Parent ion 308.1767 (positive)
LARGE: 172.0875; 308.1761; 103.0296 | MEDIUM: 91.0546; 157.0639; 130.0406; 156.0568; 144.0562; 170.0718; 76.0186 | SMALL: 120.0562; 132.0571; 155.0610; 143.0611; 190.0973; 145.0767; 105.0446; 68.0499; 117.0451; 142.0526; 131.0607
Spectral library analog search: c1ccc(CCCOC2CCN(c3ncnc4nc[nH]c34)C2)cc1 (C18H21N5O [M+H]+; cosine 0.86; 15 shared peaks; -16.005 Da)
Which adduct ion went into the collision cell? [M+H]+
Formula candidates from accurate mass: C16H22FN3O2 (-0.6 ppm), C9H22FN9S (-2.8 ppm), C19H21N3O (+3.1 ppm), C11H22F5N3O (+3.6 ppm), C12H18FN9 (+8.2 ppm); 15 CHNOPSFCl formulas within 10 ppm
Chemical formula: C19H21N3O
Formula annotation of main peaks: 172.0875 C10H10N3+; 170.0718 C10H8N3+; 157.0639 C11H9O+; 156.0568 C9H6N3+; 144.0562 C8H6N3+; 130.0406 C7H4N3+; 103.0296 C6H3N2+; 91.0546 C7H7+
Any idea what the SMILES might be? N#Cc1ccc(N2CCC(OCCCc3ccccc3)C2)nc1
Instrument: Bruker timsTOF Pro 2
Collision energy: 20/40/60 eV combined
CCS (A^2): 172.3
